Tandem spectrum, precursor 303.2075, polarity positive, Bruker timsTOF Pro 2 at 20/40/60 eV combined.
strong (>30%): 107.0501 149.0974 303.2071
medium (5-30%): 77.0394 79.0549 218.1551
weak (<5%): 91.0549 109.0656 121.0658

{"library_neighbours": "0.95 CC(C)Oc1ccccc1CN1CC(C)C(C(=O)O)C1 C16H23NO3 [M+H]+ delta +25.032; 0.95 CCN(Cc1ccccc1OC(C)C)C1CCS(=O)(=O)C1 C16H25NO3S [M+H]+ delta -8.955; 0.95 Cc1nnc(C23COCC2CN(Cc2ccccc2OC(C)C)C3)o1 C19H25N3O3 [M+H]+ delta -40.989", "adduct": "[M+H]+", "formula": "C18H26N2O2", "fragments": "218.1551 C14H20NO+, 149.0974 C10H13O+, 107.0501 C7H7O+, 79.0549 C6H7+, 77.0394 C6H5+", "diagnostic_ions": "91.0549 = benzyl/tropylium, 77.0394 = phenyl", "smiles": "CC(C)Oc1ccccc1CN1CCCC1C(=O)NC1CC1"}
